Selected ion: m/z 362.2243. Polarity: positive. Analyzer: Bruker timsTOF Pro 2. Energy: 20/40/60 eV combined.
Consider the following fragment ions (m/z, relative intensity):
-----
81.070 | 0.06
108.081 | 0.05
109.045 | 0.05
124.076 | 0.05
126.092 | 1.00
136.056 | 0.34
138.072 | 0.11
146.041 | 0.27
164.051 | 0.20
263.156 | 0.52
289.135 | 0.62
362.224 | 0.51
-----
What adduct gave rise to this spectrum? [M+H]+
Write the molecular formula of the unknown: C20H28FN3O2
Putative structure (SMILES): CC(C)CNC(=O)N1CCCC(CC(=O)N2CCc3cc(F)ccc32)C1
